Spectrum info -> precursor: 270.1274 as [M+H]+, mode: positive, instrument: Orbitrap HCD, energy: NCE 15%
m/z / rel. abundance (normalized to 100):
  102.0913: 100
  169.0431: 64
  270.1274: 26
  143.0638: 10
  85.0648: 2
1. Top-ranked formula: C12H19N3O2S
2. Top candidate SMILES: CCc1nc(NC(=O)NCC2CCCO2)sc1C
